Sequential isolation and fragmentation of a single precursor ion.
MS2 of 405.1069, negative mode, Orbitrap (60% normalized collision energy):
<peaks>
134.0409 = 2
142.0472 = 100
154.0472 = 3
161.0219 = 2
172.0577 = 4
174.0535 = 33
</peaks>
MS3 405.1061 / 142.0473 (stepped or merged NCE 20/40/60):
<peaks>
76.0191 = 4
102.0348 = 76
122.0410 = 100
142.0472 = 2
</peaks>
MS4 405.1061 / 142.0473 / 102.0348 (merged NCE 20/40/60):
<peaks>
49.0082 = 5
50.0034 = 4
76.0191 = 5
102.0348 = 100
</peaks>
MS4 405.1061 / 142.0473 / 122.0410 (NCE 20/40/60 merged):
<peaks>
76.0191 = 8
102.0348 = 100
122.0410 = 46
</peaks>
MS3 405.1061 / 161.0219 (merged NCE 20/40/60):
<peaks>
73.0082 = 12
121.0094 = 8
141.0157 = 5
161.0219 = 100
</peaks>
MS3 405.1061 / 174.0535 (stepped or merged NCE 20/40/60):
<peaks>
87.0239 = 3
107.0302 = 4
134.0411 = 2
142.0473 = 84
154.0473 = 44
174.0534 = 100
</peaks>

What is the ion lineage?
C20H16F3N2O4-, minus C13H10FNO4 gives C7H6F2N-, minus F2H2 gives C7H4N-
C20H16F3N2O4-, minus C13H10FNO4 gives C7H6F2N-, minus FH gives C7H5FN-
C20H16F3N2O4-, minus C12H9NO4 gives C8H7F3N-
Adduct	[M-H]-
Formula	C20H17F3N2O4
Class	Anilides
Smiles	N(C)(C(=O)c1c(O)c2c(OC)cccc2n(C)c1=O)c1ccc(C(F)(F)F)cc1
Name	Tasquinimod
